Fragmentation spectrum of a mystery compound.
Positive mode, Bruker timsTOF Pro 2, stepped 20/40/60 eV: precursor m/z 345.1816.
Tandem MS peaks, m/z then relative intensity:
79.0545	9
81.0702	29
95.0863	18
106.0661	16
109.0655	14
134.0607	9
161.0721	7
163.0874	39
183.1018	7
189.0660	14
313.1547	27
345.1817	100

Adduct [M+H]+ -> M = 345.1816 - 1.0073 = 344.1743 Da
Got 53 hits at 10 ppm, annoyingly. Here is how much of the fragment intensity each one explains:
C12H24N8O2S +0.1 ppm, 92%
C19H24N2O4 +2.1 ppm, 100%
C14H25ClN6O2 +4.6 ppm, 97%
C13H25N6O3P +5.1 ppm, 100%
C12H21FN8O3 +6.6 ppm, 100%
Result: C19H24N2O4 (+2.1 ppm, RDBE 9). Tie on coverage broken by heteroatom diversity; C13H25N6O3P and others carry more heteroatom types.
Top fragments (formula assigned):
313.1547 C18H21N2O3+, loss of methanol (CH4O)
163.0874 C9H11N2O+, loss of C10H14O3
106.0661 C7H8N+, loss of C12H17NO4
95.0863 C7H11+, loss of C12H14N2O4
81.0702 C6H9+, loss of C13H16N2O4
Q: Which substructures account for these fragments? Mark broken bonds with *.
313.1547 *C(=O)CC1(CC(=O)Nc2cccc3c2CN(C)C3=O)CCCC1
163.0874 *Nc1cccc2c1CN(C)C2=O
95.0863 *CC1(C*)CCCC1
Conclusion: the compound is COC(=O)CC1(CC(=O)Nc2cccc3c2CN(C)C3=O)CCCC1, formula C19H24N2O4.
